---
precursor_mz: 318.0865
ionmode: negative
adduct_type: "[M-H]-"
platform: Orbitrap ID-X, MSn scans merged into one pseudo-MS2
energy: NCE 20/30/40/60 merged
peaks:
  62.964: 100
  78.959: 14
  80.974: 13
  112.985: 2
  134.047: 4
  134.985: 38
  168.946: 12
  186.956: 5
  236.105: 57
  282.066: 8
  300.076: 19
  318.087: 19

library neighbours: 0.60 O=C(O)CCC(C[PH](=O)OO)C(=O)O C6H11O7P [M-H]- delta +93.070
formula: C9H23NO7P2
neutral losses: H2O (water) to 300.076; H4O2 (two waters) to 282.066
diagnostic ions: 78.959 = metaphosphate
class: Bisphosphonates
groups: alcohol; tertiary amine
smiles: CCCCCN(C)CCC(O)(P(=O)(O)O)P(=O)(O)O
name: Ibandronic Acid
